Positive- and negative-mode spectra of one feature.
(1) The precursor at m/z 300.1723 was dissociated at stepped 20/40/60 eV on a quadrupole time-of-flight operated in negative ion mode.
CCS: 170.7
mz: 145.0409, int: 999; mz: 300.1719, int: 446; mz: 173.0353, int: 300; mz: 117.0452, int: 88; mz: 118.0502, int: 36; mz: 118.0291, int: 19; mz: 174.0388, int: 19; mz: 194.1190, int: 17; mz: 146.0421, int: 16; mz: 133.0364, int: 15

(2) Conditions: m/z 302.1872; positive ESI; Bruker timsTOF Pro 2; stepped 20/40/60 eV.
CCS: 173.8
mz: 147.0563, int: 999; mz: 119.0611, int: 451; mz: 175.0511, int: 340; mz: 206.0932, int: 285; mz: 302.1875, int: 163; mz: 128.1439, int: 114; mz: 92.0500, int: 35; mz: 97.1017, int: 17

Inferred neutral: 301.1796 from 300.1723 as [M-H]-, 301.1799 from 302.1872 as [M+H]+
Question: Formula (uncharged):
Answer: C17H23N3O2
Question: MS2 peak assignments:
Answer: from the [M+H]+ precursor, 206.0932 C10H12N3O2+, 175.0511 C9H7N2O2+, 147.0563 C8H7N2O+, 128.1439 C8H18N+, 119.0611 C7H7N2+
Question: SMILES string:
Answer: CC1CCC(N(C)C(=O)Cn2c(=O)[nH]c3ccccc32)CC1
